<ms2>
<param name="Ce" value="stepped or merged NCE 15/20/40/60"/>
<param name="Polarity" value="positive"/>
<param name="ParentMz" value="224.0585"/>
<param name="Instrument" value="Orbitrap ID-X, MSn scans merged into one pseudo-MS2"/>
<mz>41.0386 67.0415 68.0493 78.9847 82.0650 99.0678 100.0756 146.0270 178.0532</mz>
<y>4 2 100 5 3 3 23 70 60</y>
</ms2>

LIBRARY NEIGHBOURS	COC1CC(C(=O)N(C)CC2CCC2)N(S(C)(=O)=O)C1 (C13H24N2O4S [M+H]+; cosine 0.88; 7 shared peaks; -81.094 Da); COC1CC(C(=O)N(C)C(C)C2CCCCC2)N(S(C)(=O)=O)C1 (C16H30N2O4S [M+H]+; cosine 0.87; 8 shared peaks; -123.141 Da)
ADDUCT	[M+H]+
FORMULA	C7H13NO5S
NEUTRAL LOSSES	CH2O2 (formic acid (or H2O + CO)) to 178.0532
GROUPS	carboxylic acid; methoxy; sulfonamide; pyrrolidine
SMILES	COC1CC(C(=O)O)N(S(C)(=O)=O)C1
NAME	rac-(2r,4s)-1-methanesulfonyl-4-methoxypyrrolidine-2-carboxylic acid
